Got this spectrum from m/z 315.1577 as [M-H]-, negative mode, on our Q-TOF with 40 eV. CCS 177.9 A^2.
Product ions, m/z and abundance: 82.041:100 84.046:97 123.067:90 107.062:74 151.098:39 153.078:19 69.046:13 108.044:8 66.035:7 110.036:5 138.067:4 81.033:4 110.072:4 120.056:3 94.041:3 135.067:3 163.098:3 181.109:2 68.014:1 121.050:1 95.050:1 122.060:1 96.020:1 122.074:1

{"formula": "C15H20N6O2", "rdbe": "9", "smiles": "CCn1cnnc1C1CN(C(=O)Nc2ccc(C)nc2)CCO1"}
